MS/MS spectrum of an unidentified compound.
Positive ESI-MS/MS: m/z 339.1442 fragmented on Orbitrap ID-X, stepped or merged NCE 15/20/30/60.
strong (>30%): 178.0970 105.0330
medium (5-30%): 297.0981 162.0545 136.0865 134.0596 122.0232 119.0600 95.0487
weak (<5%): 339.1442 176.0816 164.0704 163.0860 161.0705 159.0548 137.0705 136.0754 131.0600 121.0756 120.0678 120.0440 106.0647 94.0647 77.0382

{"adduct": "[M+H]+", "precursor_ion": "C18H19N4O3+", "formula": "C18H18N4O3", "rdbe": "12", "groups": "amide, benzene ring", "smiles": "CC(=O)Nc1ccc(C=NNC(=O)CNC(=O)c2ccccc2)cc1"}
